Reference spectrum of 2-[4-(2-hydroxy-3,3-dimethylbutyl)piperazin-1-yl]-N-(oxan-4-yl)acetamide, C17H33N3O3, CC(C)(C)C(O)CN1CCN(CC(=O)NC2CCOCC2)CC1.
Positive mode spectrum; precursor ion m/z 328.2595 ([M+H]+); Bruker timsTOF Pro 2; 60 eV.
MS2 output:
above 30% of base peak:
97.077	98.085
5-30%:
70.066	82.067	83.061	86.061	100.077	111.093	112.100	113.108	124.100	125.108	143.119	199.181
below 5%:
84.082	96.069	109.077	110.084	142.123	156.139
